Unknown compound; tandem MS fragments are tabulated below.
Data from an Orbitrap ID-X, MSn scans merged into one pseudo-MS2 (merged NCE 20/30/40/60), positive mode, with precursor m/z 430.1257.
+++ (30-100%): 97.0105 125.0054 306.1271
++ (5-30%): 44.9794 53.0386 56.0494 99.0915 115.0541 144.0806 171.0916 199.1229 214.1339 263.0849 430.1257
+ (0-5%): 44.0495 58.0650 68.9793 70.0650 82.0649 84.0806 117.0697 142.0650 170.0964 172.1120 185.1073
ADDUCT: [M+H]+
NEUTRAL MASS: 429.1181
PRECURSOR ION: C21H24N3O3S2+
FRAGMENTS: 306.1271 C15H20N3O2S+; 125.0054 C6H5OS+; 97.0105 C5H5S+
FORMULA: C21H23N3O3S2
RDBE: 12
GROUPS: amide; sulfonamide; benzene ring; thiophene
NAME: 1-[4-(4-METHYL-1,1-DIOXIDO-5-PHENYL-3-ISOTHIAZOLYL)-1,4-DIAZEPAN-1-YL]-2-(2-THIENYL)ETHANONE
SMILES: c1(C2=C(C)C(N3CCCN(C(=O)Cc4cccs4)CC3)=NS2(=O)=O)ccccc1
